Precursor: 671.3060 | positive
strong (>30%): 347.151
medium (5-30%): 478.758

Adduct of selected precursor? [2M+Na]+
Neutral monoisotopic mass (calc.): 324.1586
Formula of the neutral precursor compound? C18H20N4O2
Calculated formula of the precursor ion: C36H40N8NaO4+
Which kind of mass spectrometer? Bruker timsTOF Pro 2
Collision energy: 60 eV
Collision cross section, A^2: 264.6
